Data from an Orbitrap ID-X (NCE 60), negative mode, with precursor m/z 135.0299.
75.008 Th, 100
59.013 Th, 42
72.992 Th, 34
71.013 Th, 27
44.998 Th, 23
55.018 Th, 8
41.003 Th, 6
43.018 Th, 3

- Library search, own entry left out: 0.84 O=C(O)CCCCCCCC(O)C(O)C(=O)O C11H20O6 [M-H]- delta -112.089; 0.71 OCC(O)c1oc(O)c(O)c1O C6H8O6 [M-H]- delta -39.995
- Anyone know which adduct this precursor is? [M-H]-
- Which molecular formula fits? C4H8O5
- Best-matching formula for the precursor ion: C4H7O5-
- What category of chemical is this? Organooxygen compounds
- Can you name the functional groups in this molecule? carboxylic acid; alcohol
- Translate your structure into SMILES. O=C(O)C(O)C(O)CO
- Common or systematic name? L-threonic acid
- Producer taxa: Arabidopsis thaliana, Solanum lycopersicum, Homo sapiens, Caenorhabditis elegans, among others
